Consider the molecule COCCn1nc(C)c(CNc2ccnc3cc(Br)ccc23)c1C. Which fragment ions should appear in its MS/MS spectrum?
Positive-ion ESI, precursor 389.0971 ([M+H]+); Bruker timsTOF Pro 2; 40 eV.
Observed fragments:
abundant: 167.1188. less abundant: 109.0765	135.0923.
CCS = 191.2
